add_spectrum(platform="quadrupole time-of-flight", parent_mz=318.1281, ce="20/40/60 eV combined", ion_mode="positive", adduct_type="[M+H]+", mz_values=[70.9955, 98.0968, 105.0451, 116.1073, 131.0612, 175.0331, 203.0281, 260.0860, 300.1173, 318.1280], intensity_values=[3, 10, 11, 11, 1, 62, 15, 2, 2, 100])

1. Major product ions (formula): 203.0281 C10H7N2OS+, 175.0331 C9H7N2S+, 116.1073 C6H14NO+, 98.0968 C6H12N+
2. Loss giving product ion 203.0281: C6H13NO
3. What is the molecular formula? C16H19N3O2S
4. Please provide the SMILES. CC1CN(C(=O)Cc2csc(-c3ccccn3)n2)CC(C)O1
